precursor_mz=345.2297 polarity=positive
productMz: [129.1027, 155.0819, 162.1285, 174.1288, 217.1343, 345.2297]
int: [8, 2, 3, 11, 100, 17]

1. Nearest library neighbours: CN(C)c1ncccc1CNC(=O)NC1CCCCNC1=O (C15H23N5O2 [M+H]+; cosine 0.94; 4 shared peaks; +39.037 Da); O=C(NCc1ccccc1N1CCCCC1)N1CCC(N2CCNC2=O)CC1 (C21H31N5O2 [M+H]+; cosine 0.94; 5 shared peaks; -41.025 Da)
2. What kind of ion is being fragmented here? [M+H]+
3. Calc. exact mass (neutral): 344.2212
4. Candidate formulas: C16H29FN4O3 (+0.2 ppm), C19H28N4O2 (+3.5 ppm), C16H32N4O2S (-6.3 ppm); 21 CHNOPSFCl formulas within 10 ppm
5. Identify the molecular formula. C19H28N4O2
6. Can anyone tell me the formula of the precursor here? C19H29N4O2+
7. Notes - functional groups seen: amide; aniline nitrogen; urea; benzene ring; piperidine; pyrrolidine
8. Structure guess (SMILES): CC(=O)NC1CCN(C(=O)NCc2ccccc2N2CCCCC2)C1
9. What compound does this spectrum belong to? 3-acetamido-N-{[2-(piperidin-1-yl)phenyl]methyl}pyrrolidine-1-carboxamide
10. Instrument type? Bruker timsTOF Pro 2
11. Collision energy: 20 eV
